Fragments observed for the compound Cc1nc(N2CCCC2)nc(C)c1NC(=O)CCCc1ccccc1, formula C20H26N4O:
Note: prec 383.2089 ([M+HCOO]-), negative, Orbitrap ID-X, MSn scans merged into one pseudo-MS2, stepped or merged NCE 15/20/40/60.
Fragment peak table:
big peaks (> 30 %) | 337.2035 [C20H25N4O-] / 191.1295 [C10H15N4-]
mid-size peaks (5–30 %) | 44.9976
small peaks (≤ 5 %) | 145.0661 [C10H9O-] / 136.0743
